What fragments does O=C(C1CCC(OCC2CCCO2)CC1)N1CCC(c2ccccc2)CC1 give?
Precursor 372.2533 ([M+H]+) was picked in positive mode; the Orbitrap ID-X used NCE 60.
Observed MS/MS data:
145.101 100 C11H13+
91.054 73 C7H7+
117.070 58 C9H9+
160.112 19 C11H14N+
188.107 18 C12H14NO+
131.085 17 C10H11+
81.069 15 C6H9+
143.085 10 C11H11+
105.069 10 C8H9+
146.096 10 C10H12N+
162.127 8 C11H16N+
130.077 7 C10H10+
